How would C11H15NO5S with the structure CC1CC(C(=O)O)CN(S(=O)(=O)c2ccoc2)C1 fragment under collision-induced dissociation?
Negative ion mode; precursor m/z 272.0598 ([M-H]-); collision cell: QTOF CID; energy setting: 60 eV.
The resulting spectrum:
mz	63.9619	64.9704	65.0024	67.0186	77.9655	130.9813	145.9894
RA	442	811	71	999	610	830	295
label	O2S-	HO2S-	C4HO-	C4H3O-	NO2S-	C4H3O3S-	-
